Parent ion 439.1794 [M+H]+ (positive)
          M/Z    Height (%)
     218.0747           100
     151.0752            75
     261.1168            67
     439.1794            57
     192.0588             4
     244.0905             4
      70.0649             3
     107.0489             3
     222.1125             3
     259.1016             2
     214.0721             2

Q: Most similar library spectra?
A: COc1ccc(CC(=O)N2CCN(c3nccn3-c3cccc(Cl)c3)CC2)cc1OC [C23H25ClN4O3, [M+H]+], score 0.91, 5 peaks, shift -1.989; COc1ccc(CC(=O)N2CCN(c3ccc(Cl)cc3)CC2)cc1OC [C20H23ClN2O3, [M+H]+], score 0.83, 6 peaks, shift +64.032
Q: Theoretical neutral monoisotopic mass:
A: 438.1726
Q: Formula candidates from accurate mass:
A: C23H26N4O3S (-1.0 ppm), C13H32FN4O7PS (+1.8 ppm), C17H32Cl2N6OS (-3.2 ppm), C20H28Cl2N6O (+4.5 ppm), C16H33Cl2FN2O6 (+4.9 ppm); 100 CHNOPSFCl formulas within 5 ppm
Q: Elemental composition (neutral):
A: C23H26N4O3S
Q: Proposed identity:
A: 2-(3,4-DIMETHOXYPHENYL)-1-{4-[5-(4-METHYL-1,3-THIAZOL-2-YL)PYRIDIN-2-YL]PIPERAZIN-1-YL}ETHAN-1-ONE
Q: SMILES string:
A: COc1ccc(CC(=O)N2CCN(c3ccc(-c4nc(C)cs4)cn3)CC2)cc1OC
Q: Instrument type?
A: Orbitrap ID-X
Q: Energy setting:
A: NCE 20/45/60 merged
